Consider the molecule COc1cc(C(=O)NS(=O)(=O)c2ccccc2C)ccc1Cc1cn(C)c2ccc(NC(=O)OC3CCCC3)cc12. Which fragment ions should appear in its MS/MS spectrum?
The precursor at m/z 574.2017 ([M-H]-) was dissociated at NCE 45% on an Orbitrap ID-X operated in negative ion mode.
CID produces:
Peak m/z	462.1475	488.1268	107.0496	432.1003	447.1232	170.0273	63.9619	292.1070	444.1371
RA	100	32	28	27	15	8	8	7	6
label	-	-	C7H7O-	-	-	C7H8NO2S-	O2S-	-	C25H22N3O3S-
